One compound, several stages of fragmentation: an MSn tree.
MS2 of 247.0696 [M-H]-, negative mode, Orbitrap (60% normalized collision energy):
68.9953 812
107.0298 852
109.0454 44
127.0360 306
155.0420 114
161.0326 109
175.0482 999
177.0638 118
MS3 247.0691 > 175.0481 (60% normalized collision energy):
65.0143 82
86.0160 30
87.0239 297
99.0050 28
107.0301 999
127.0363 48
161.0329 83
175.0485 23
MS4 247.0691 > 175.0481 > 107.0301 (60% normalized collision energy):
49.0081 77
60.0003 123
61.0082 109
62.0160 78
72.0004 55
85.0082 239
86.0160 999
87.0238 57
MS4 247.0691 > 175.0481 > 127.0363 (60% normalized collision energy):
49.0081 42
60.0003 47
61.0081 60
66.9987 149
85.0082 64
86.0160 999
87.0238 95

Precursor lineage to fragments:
C10H10F3N2O2- -(C3H4O2)-> C7H6F3N2- -(FHN2)-> C7H5F2-
{"formula": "C10H11F3N2O2", "smiles": "CC(C(=O)O)n1nc(C(F)(F)F)cc1C1CC1"}
